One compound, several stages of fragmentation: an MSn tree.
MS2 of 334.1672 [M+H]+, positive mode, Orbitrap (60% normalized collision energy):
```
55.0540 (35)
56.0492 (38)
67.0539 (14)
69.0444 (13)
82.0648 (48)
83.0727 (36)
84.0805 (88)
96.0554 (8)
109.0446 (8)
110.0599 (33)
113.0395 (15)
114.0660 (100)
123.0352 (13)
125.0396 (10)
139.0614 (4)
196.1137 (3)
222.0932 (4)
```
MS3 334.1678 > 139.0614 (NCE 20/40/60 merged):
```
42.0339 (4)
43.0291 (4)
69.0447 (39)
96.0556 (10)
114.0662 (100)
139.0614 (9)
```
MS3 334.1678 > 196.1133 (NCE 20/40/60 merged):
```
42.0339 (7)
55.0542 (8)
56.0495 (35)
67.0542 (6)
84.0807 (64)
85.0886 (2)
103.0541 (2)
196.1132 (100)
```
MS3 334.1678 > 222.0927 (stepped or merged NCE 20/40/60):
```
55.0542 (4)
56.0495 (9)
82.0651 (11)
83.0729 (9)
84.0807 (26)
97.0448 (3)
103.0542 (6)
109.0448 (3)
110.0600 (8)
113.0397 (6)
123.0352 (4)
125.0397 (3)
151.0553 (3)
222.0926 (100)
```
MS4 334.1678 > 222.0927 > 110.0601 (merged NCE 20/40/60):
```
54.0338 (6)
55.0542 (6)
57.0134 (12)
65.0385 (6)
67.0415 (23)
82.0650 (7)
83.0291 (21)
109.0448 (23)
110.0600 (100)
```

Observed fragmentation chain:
C16H21FN5O2+ -(C11H14FNO)-> C5H7N4O+
C16H21FN5O2+ -(C5H6N4O)-> C11H15FNO+
C16H21FN5O2+ -(C4H8N4)-> C12H13FNO2+ -(C6H5FO)-> C6H8NO+
Formula	C16H20FN5O2
Smiles	Cn1cnc(CNC(=O)N2CCCC2COc2ccc(F)cc2)n1
